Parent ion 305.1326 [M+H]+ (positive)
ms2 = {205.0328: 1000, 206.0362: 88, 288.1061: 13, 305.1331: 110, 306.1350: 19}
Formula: C16H20N2O2S
Fragments: 205.0328 C11H9O2S+
Groups: amide, methoxy, primary amine, benzene ring, piperidine, thiophene
Smiles: NC1CCN(C(=O)c2sc3ccc(OC)cc3c2C)CC1
Instrument: Bruker timsTOF Pro 2
Collision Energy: 20 eV
Ccs: 172.1
